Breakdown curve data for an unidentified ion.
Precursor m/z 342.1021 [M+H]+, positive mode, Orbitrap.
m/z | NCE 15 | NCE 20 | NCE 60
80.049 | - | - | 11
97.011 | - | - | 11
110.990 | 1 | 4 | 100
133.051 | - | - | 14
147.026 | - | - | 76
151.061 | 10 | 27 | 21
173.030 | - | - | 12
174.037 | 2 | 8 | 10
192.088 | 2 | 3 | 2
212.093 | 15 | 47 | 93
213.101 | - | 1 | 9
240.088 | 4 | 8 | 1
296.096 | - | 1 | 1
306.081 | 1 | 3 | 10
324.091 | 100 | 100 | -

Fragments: 324.091 C16H14N5OS+; 212.093 C11H10N5+; 173.030 C10H7NS+; 147.026 C9H7S+; 133.051 C6H5N4+; 80.049 C5H6N+
Formula: C16H15N5O2S
Smiles: N(CC(O)c1ccc(-c2cccs2)o1)c1ncnc2c1ncn2C
